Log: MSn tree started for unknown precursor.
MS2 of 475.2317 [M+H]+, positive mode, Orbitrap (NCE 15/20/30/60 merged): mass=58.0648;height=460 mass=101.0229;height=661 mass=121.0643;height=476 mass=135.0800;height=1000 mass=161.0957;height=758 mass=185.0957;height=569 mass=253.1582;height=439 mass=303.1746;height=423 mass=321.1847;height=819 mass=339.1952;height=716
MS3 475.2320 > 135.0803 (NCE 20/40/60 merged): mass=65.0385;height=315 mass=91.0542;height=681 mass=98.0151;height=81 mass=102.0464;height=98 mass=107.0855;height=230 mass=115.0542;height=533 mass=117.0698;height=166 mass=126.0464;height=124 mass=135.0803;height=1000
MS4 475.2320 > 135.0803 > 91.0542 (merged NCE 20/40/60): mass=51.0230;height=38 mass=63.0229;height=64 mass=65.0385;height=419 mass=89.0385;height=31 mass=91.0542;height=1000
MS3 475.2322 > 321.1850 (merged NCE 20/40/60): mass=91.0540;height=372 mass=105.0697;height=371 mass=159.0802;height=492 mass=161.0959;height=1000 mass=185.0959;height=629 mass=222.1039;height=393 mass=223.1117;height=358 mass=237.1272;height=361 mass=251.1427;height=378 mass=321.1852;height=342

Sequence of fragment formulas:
C26H35O8+ -(C17H24O7)-> C9H11O+ -(C2H4O)-> C7H7+
C26H35O8+ -(C4H10O6)-> C22H25O2+
Based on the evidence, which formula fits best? C26H34O8
Output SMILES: C(OC(=O)CCC(=O)O)C(=O)C1(O)CCC2C3CC(C)C4=CC(=O)C=CC4(C)C3C(O)CC21C
Which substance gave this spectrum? Methylprednisolone hemisuccinate
